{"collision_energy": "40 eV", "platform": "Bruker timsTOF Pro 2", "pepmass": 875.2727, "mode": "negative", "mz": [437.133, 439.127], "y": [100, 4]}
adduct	[2M-H]-
neutral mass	438.1395
formula	C19H26N4O4S2
precursor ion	C38H51N8O8S4-
